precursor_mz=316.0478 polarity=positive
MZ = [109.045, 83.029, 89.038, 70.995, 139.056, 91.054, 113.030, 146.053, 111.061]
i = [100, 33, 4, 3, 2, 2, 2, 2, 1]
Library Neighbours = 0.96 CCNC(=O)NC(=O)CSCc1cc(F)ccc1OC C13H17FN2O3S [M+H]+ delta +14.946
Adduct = [M+H]+
Formula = C13H14FNO3S2
Diagnostic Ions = 109.045 = fluorobenzyl
Smiles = COc1ccc(F)cc1CS(=O)(=O)Cc1csc(C)n1
Instrument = Bruker timsTOF Pro 2
Collision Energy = 60 eV
Ccs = 163.2
